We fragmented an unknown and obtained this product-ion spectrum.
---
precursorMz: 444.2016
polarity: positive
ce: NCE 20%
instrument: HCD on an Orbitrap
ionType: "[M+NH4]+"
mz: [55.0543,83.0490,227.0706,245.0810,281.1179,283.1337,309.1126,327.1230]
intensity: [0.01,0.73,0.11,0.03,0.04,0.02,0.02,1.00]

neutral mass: 426.1679
precursor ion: C24H30NO7+
fragments: 327.1230 C19H19O5+, 281.1179 C18H17O3+, 245.0810 C14H13O4+, 227.0706 C14H11O3+, 83.0490 C5H7O+
formula: C24H26O7
rdbe: 12
class: Pyranocoumarins
groups: ester; benzene ring
smiles: C(C)(C)=CC(=O)OC1c2c(ccc3ccc(=O)oc23)OC(C)(C)C1OC(=O)C=C(C)C
name: [8,8-dimethyl-9-(3-methylbut-2-enoyloxy)-2-oxo-9,10-dihydropyrano[2,3-f]chromen-10-yl] 3-methylbut-2-enoate
reported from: Glehnia littoralis
